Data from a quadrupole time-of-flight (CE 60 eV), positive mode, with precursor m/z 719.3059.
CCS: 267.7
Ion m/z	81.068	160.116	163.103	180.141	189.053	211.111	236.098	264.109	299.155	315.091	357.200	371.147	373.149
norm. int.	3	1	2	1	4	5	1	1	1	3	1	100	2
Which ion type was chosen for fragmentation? [2M+Na]+
What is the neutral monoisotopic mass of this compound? 348.1586
Suggest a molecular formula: C20H20N4O2
What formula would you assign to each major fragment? 371.147 C20H20N4NaO2+
Substructures: amide; benzene ring; pyrazole
Which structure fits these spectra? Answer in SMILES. O=C(NC(Cc1ccccc1)C(=O)NC1CC1)c1cccc2[nH]ncc12
